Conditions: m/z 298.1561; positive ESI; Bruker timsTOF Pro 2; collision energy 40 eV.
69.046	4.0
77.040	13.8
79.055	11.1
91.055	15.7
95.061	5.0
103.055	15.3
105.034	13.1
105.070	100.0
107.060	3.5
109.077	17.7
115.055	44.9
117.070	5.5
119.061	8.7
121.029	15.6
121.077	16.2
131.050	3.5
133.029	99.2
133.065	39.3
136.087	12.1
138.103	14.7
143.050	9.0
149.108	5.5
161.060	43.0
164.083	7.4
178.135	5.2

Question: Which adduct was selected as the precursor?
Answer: [M+H]+
Question: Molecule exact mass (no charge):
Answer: 297.1477
Question: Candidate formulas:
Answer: C17H19N3O2 (+3.7 ppm), C9H23N5O4S (+5.9 ppm), C12H20ClN7 (+6.6 ppm); 22 CHNOPSFCl formulas within 10 ppm
Question: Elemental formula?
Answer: C17H19N3O2
Question: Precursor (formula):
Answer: C17H20N3O2+
Question: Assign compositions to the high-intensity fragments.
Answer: 161.060 C10H9O2+, 133.065 C9H9O+, 133.029 C8H5O2+, 115.055 C9H7+, 105.070 C8H9+
Question: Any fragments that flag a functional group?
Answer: 77.040 = phenyl
Question: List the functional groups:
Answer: amide, benzene ring, pyrrolidine, imidazole
Question: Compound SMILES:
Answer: C=CCOc1ccccc1C(=O)N1CCC(c2ncc[nH]2)C1
Question: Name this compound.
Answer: 2-{1-[2-(prop-2-en-1-yloxy)benzoyl]pyrrolidin-3-yl}-1H-imidazole
